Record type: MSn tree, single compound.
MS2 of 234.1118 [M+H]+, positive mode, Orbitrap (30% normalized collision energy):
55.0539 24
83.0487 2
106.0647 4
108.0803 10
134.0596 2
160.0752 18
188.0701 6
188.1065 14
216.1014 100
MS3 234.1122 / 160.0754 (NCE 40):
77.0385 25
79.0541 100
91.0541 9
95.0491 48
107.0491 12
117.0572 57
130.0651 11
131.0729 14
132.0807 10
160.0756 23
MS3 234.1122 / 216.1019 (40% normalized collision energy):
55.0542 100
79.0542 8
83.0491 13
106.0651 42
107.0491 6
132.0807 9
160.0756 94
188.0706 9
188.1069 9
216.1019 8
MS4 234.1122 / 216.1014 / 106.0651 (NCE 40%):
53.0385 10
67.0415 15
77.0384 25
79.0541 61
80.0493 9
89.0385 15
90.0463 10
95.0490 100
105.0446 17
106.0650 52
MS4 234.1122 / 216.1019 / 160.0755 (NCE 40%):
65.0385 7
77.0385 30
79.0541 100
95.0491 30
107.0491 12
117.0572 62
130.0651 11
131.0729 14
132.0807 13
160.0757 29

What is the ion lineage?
C13H16NO3+, minus C3H6O2 gives C10H10NO+
C13H16NO3+, minus H2O gives C13H14NO2+, minus C6H6O2 gives C7H8N+
C13H16NO3+, minus H2O gives C13H14NO2+, minus C3H4O gives C10H10NO+
Question: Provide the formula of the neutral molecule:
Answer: C13H15NO3
Question: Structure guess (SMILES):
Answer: c1cc(NC(=O)C2CCC2)cc(C(=O)O)c1C
